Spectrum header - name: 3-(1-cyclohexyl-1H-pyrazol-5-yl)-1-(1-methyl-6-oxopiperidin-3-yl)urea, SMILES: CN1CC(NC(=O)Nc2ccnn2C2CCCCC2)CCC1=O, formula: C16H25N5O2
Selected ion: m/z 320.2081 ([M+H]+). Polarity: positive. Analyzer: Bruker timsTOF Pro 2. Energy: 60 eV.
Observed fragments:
# intense, above 30% of base peak
84.056, 110.035
# moderate, 5-30%
70.065, 82.040, 84.081, 98.060, 112.076, 155.082
